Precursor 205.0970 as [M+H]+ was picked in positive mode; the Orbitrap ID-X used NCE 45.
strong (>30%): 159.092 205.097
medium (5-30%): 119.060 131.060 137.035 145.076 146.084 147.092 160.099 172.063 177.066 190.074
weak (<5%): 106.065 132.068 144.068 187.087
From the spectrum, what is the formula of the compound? C11H12N2O2. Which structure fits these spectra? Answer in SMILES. CCc1nc2ccccc2n1CC(=O)O.
